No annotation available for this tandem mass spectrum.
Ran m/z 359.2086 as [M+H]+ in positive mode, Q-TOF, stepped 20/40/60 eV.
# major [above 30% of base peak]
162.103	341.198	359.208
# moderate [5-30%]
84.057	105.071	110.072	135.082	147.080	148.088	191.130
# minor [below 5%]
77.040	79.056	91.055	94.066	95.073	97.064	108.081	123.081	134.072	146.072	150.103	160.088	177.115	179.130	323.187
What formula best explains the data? C19H26N4O3
Substructure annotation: amide; alcohol; benzene ring
Best-matching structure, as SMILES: C1C(c2nncn2C)CC(CNC(=O)COc2cc(C)cc(C)c2)C1O
